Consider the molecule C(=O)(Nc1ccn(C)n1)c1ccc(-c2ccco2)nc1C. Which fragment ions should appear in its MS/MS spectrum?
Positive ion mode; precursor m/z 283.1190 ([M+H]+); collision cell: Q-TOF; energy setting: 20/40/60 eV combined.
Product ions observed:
m_z=283.1205; height=1000 | m_z=265.1096; height=63 | m_z=186.0557; height=295 | m_z=160.0763; height=104 | m_z=158.0606; height=320 | m_z=132.0812; height=41 | m_z=131.0590; height=95 | m_z=130.0658; height=169 | m_z=124.0511; height=48 | m_z=117.0580; height=71 | m_z=103.0546; height=111 | m_z=77.0391; height=47
CCS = 165.2
